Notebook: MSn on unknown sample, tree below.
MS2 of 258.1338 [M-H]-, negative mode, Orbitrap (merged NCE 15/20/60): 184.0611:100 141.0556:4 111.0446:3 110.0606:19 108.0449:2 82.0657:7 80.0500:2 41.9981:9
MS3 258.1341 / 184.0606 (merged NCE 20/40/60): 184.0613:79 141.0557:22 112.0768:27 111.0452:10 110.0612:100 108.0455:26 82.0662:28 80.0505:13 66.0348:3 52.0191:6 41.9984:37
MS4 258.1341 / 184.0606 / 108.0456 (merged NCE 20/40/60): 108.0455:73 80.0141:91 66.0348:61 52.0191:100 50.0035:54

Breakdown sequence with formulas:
C12H20NO5-, minus C4H10O gives C8H10NO4-, minus C2H4O3 gives C6H6NO-
formula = C12H21NO5
smiles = CC(C)(C)OC(=O)NC(C(=O)O)C1CCOCC1
